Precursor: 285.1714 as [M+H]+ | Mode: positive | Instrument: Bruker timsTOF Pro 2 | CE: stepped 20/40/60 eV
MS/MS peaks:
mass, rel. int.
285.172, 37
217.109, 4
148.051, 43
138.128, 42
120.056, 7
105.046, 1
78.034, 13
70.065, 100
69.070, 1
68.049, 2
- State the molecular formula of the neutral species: C16H20N4O
- Which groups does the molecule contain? tertiary amine, pyridine, pyrrolidine
- Tentative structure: c1ccc(-c2noc(C3CCCN3C3CCCC3)n2)nc1
